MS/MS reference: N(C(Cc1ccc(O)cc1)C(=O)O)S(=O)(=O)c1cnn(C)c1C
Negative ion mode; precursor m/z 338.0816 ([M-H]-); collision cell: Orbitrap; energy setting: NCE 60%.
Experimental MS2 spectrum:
big peaks, above 30% of base peak: m/z 95.0610; 159.0228; 119.0497; 77.9650
mid-size peaks, 5-30%: m/z 72.0086; 80.0375; 174.0336; 63.9620; 93.0453; 139.0508
